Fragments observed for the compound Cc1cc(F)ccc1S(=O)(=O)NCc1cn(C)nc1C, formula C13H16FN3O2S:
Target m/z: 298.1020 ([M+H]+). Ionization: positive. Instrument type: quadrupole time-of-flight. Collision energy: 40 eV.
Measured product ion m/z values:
68.0496   7
80.0493   4 C5H6N+
82.0647   3
83.0286   3
83.0604   9 C4H7N2+
93.0449   7 C5H5N2+
97.0762   27 C5H9N2+
107.0601   4 C6H7N2+
109.0450   58 C7H6F+
109.0763   100 C6H9N2+
110.0726   33
124.0873   18 C6H10N3+
137.0507   2
173.0071   9 C7H6FO2S+
Collision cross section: 167.6
